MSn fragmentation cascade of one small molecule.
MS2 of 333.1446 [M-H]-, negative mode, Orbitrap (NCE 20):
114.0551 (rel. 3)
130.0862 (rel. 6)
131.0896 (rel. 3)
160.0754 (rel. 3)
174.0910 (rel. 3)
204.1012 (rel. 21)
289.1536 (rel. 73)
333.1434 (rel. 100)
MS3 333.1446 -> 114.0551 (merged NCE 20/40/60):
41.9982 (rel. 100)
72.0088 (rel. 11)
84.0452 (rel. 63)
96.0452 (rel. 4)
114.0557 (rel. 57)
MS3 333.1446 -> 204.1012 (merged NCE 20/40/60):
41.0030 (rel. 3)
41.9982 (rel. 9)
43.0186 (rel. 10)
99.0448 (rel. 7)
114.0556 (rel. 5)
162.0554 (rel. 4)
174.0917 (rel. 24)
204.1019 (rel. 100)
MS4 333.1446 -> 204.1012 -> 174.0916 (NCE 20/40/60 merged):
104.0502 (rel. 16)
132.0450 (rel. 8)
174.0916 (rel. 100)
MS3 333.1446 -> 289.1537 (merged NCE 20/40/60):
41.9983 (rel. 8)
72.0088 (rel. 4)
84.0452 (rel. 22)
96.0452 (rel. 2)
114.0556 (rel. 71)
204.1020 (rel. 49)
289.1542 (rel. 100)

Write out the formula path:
C17H21N2O5- -(C12H13NO3)-> C5H8NO2-
C17H21N2O5- -(CO2)-> C16H21N2O3-
Formula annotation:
C17H22N2O5
Molecular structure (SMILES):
CCC(NC(=O)c1ccc(CNC(=O)C2CCCO2)cc1)C(=O)O
